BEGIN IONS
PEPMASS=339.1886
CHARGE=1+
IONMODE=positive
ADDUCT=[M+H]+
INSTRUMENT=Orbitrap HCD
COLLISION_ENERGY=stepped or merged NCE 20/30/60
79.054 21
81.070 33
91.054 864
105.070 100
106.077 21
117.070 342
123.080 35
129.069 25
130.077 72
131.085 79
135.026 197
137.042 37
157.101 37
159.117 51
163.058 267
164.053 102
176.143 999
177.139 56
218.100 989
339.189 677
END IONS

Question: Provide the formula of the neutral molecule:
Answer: C21H26N2S
Question: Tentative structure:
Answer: Cc1cc(C)cc(NC(=S)N2CCC(Cc3ccccc3)CC2)c1
Question: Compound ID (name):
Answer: 4-benzyl-N-(3,5-dimethylphenyl)piperidine-1-carbothioamide
